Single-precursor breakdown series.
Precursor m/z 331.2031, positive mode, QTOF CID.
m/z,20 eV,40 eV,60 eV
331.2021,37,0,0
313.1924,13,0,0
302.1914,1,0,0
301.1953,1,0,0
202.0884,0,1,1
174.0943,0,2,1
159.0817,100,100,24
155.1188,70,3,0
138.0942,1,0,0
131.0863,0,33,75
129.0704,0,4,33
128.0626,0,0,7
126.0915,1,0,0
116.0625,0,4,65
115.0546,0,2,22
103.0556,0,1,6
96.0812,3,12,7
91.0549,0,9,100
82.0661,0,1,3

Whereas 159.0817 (C11H11O+) is the most intense fragment under gentle conditions, 91.0549 (C7H7+) prevails under harsh ones.
- What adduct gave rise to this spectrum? [M+H]+
- Main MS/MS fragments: 313.1924 C19H25N2O2+, 159.0817 C11H11O+, 155.1188 C8H15N2O+, 131.0863 C10H11+, 129.0704 C10H9+, 116.0625 C9H8+, 115.0546 C9H7+, 96.0812 C6H10N+
- Candidate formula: C19H26N2O3
- Molecular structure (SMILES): CNC(=O)CC1(O)CCCN(C(=O)c2ccc(C)c3c2CCC3)C1
